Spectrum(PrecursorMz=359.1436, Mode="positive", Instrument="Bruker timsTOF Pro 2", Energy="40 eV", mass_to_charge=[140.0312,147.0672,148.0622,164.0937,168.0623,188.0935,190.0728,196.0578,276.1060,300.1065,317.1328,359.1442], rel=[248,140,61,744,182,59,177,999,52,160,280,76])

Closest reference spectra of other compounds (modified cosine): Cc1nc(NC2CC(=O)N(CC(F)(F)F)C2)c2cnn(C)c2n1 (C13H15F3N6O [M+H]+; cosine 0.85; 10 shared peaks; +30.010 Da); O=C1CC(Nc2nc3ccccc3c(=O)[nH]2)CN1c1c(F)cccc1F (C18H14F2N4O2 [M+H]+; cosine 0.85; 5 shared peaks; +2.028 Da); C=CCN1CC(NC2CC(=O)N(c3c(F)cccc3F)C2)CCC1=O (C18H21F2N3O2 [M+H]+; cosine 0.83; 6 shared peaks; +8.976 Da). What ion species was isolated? [M+H]+. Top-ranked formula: C17H16F2N6O. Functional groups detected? lactam; benzene ring; pyrazole; pyrimidine; aryl fluoride. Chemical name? 1-(2,6-difluorophenyl)-4-({1,6-dimethyl-1H-pyrazolo[3,4-d]pyrimidin-4-yl}amino)pyrrolidin-2-one. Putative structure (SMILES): c1cc(F)c(N2CC(Nc3nc(C)nc4c3cnn4C)CC2=O)c(F)c1.
